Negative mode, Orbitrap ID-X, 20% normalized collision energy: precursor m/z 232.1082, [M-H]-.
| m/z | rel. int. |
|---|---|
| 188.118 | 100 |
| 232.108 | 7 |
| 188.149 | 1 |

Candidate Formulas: C7H16ClN7 (-0.4 ppm), C7H15F4N3O (+1.5 ppm), C12H15N3O2 (-4.1 ppm)
Formula: C12H15N3O2
Fragments: 188.118 C11H14N3-
Neutral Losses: CO2 (carbon dioxide) to 188.118
Name: 1-(butan-2-yl)-6-methyl-1H-pyrazolo[3,4-b]pyridine-4-carboxylic acid
Smiles: CCC(C)n1ncc2c(C(=O)O)cc(C)nc21
